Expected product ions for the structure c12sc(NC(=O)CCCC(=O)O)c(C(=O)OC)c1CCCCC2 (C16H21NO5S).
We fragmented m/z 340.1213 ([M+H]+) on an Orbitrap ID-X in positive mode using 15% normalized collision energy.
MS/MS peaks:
115.0388 = 2.8
194.0634 = 24.5
226.0898 = 13.0
290.0849 = 48.5
308.0954 = 100.0
340.1210 = 7.0
